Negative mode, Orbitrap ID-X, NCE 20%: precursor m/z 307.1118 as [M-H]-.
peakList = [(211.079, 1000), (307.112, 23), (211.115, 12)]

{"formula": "C15H20N2O3S", "smiles": "Cc1ccc(C(C)(C)C)cc1S(=O)(=O)Nc1cnoc1C"}
